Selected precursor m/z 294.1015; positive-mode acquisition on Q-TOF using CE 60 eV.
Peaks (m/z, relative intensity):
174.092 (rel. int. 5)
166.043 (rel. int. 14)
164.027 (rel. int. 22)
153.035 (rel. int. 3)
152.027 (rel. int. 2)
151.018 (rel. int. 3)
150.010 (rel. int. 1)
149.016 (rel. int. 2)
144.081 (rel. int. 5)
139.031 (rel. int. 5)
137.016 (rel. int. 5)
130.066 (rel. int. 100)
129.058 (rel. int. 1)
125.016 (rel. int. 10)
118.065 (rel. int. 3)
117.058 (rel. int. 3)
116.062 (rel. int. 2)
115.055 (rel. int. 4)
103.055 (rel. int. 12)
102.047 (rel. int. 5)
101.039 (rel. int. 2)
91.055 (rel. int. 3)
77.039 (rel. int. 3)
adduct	[M+H]+
formula	C14H16ClN3O2
smiles	Cc1nonc1CN1CCOC(c2ccc(Cl)cc2)C1
